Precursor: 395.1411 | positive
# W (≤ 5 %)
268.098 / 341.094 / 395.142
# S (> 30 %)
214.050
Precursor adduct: [M+H]+
Proposed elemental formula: C22H19FN2O4
How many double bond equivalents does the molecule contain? 14
Structure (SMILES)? O=C(Nc1cc(F)ccc1OCC1CC1)c1cccc(NC(=O)c2ccco2)c1
State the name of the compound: N-(3-{[2-(cyclopropylmethoxy)-5-fluorophenyl]carbamoyl}phenyl)furan-2-carboxamide
Instrument: Bruker timsTOF Pro 2
Collision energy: 20 eV
CCS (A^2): 196.9
